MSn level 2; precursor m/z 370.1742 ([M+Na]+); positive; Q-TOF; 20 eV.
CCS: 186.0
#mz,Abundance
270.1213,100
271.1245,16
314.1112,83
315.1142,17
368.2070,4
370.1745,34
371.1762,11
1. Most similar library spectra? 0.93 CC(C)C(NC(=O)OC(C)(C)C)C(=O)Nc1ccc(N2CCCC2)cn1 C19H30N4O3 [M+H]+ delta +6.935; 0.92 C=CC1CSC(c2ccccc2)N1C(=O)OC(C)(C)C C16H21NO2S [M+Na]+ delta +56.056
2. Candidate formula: C18H25N3O4
3. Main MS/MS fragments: 314.1112 C14H17N3NaO4+, 270.1213 C13H17N3NaO2+
4. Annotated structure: CC(C)(C)OC(=O)NCCNC(=O)C1CC(=O)N(c2ccccc2)C1
